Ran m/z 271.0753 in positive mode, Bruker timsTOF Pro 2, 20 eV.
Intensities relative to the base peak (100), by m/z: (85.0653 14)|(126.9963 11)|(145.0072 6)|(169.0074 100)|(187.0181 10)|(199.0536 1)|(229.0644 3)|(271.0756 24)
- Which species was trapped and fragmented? [M+H]+
- What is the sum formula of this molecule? C11H14N2O4S
- Which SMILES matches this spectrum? C1(C)(COC(=O)c2csc(NC(C)=O)n2)COC1
